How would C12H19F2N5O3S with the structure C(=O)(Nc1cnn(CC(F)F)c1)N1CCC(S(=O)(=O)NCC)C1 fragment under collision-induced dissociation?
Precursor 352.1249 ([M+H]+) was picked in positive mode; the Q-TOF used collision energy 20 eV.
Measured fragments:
205.0647[100] 352.1252[66] 141.1031[39]
179.0859[28] 307.0676[24] 243.1060[9]
98.0972[3] 174.0487[3] 134.0282[2]
70.0663[2]
CCS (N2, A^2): 180.1
